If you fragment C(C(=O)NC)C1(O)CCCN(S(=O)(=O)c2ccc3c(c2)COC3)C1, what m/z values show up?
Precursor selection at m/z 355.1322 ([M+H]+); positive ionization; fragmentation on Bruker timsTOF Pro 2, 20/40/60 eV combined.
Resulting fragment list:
strong (>30%): 278.085 337.122
medium (5-30%): 91.055 119.050 126.092 147.056 183.012 355.133
